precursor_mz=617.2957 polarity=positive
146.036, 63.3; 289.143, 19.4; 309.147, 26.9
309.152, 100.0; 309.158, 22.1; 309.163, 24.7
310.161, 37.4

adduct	[2M+H]+
neutral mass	308.1449
formula	C15H18F2N4O
fragments	309.152 C15H19F2N4O+
instrument	Bruker timsTOF Pro 2
collision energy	40 eV
ccs	236.8
